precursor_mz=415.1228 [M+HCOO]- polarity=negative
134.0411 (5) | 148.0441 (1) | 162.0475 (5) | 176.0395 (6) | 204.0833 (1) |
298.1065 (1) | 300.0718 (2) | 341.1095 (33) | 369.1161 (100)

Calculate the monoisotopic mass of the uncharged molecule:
370.1241
Formulas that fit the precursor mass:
C15H28Cl2N2O2S (-0.7 ppm), C19H16F2N4O2 (+1.3 ppm), C8H19ClF4N8O2 (-2.6 ppm), C14H27O7PS (+8.3 ppm), C8H22ClF3N8OS (-8.6 ppm); 118 CHNOPSFCl formulas within 10 ppm
Which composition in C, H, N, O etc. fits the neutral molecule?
C19H16F2N4O2
Elemental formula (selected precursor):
C20H17F2N4O4-
Which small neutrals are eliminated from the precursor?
CH2O2 (formic acid from the adduct) to 369.1161
Report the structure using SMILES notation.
O=C(NC1CCCOc2cc(F)ccc21)c1cn(-c2ccc(F)cc2)nn1
Putative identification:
N-(8-fluoro-2,3,4,5-tetrahydro-1-benzoxepin-5-yl)-1-(4-fluorophenyl)-1H-1,2,3-triazole-4-carboxamide
Instrument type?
Bruker timsTOF Pro 2
Collision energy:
20 eV
Collision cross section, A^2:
197.1
